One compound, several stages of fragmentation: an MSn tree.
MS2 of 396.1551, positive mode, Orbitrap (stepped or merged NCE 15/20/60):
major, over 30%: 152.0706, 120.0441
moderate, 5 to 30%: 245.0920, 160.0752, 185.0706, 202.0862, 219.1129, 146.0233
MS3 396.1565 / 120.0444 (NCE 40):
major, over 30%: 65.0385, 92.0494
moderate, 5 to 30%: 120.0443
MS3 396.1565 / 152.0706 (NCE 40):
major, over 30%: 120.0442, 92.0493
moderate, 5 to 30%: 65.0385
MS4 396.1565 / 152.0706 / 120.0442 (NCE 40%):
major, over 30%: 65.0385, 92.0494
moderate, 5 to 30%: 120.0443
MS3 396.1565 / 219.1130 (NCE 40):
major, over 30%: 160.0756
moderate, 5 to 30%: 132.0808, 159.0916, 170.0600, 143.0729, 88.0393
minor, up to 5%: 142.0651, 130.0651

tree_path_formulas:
C21H22N3O5+, minus C14H16N2O4 gives C7H6NO+
C21H22N3O5+, minus C13H12N2O3 gives C8H10NO2+, minus CH4O gives C7H6NO+
C21H22N3O5+, minus C9H7NO3 gives C12H15N2O2+
Which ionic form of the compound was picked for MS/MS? [M+H]+. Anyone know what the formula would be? C21H21N3O5. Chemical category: Organic acids and derivatives / Carboxylic acids and derivatives. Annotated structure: COC(=O)c1ccccc1NC(=O)NC(Cc1c[nH]c2ccccc12)C(=O)OC.
